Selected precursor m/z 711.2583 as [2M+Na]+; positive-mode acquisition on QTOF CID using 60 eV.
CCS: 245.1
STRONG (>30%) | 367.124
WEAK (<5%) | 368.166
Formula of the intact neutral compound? C16H19F3N2O3
